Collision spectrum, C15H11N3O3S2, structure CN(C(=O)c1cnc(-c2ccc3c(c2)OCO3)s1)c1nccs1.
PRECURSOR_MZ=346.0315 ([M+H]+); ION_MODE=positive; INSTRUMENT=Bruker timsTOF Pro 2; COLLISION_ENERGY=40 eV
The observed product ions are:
ABUNDANT, > 30 % at m/z 204.0120.
LESS ABUNDANT, 5–30 % at m/z 147.0322,171.0048,199.0002,206.0094,232.0069.
LOW ABUNDANCE, ≤ 5 % at m/z 127.0331,200.9970.
CCS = 177.3
